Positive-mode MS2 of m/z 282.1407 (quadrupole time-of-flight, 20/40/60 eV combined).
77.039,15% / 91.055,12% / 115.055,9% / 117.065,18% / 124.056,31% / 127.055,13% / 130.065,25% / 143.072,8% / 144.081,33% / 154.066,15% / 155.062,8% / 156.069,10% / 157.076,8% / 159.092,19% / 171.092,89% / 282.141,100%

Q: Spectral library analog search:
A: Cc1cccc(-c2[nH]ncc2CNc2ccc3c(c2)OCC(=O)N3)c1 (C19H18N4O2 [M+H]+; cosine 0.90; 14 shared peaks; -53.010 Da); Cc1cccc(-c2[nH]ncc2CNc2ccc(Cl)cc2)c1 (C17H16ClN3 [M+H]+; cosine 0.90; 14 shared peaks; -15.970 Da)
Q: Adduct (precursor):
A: [M+H]+
Q: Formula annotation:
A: C17H16FN3
Q: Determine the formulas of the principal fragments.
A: 171.092 C11H11N2+; 159.092 C10H11N2+; 124.056 C7H7FN+
Q: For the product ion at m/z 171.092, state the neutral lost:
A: C6H6FN
Q: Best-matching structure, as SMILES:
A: Cc1ccc(-c2n[nH]cc2CNc2ccccc2F)cc1
